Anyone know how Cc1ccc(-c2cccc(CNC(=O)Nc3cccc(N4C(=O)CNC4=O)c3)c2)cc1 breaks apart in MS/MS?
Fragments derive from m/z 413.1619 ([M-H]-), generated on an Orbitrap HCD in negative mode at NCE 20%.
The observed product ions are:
strong (>30%): 413.1614 190.0614
medium (5-30%): 216.0407
